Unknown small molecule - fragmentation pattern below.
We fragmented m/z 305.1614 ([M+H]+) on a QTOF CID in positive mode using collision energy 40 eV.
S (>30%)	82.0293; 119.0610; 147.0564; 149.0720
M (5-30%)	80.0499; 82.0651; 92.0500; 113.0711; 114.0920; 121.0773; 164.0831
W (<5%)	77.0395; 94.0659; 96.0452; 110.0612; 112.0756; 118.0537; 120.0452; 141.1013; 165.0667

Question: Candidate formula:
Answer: C15H20N4O3
Question: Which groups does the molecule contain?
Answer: amide, methoxy, pyrrolidine, pyrimidine
Question: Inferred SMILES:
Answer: COCC1(C(N)=O)CCCN1C(=O)c1cnc(C2CC2)nc1
